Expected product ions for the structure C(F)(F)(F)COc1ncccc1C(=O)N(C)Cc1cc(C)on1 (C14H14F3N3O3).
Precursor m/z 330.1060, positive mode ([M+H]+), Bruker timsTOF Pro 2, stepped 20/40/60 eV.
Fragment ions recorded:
> 30 %: [204.028]
5–30 %: [330.107,176.033,96.025]
≤ 5 %: [184.021,124.020]
